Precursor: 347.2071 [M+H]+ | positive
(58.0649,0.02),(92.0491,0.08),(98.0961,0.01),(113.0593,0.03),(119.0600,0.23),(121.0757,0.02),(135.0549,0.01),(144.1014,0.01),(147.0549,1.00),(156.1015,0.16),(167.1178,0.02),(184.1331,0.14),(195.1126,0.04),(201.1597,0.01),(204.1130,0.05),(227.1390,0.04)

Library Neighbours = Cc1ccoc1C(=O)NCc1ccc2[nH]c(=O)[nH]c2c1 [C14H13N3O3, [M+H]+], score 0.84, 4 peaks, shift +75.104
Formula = C18H26N4O3
Smiles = COC(=O)C1CCN(CCCNC(=O)c2cc3c(ccn3C)[nH]2)CC1
Instrument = Orbitrap ID-X
Collision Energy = NCE 60
